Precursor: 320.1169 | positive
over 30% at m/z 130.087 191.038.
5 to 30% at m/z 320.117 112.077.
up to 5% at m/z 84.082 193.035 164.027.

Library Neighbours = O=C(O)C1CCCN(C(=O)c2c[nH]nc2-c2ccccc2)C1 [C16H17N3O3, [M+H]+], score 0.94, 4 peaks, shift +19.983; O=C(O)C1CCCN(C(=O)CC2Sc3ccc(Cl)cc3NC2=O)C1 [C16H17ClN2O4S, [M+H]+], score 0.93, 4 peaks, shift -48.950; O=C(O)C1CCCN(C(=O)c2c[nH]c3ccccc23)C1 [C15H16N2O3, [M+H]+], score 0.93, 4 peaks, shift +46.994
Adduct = [M+H]+
Candidate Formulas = C14H23ClNO3P (-2.5 ppm), C16H18ClN3O2 (+2.7 ppm), C19H14FN3O (-7.7 ppm), C11H16ClF2N7 (-8.6 ppm); 55 CHNOPSFCl formulas within 10 ppm
Formula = C16H18ClN3O2
Fragments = 191.038 C10H8ClN2+; 130.087 C6H12NO2+; 112.077 C6H10NO+
Smiles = CC1(C(=O)O)CCN(Cc2c[nH]nc2-c2cccc(Cl)c2)C1
Instrument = Bruker timsTOF Pro 2
Collision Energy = 20 eV
Ccs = 172.5
